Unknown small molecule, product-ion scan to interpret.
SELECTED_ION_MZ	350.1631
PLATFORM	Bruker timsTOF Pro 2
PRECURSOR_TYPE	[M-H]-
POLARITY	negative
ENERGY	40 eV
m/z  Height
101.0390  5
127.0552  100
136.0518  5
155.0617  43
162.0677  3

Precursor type [M-H]-; M(neutral) = 350.1631 + 1.0073 = 351.1704 Da.
Accurate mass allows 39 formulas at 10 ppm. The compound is C19H21N5O2 (+2.4 ppm, 12 rings plus double bonds).
Fragment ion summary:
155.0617 C10H7N2-, loss of C9H13N3O2
136.0518 C6H6N3O-, loss of C13H14N2O
The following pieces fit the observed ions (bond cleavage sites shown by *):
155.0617 *c1cnnc(-c2ccccc2)c1
136.0518 *C(=O)Nc1c(C)nn(*)c1C
Answer: N-[1-(2-methoxyethyl)-3,5-dimethyl-1H-pyrazol-4-yl]-6-phenylpyridazine-4-carboxamide; C19H21N5O2; COCCn1nc(C)c(NC(=O)c2cnnc(-c3ccccc3)c2)c1C
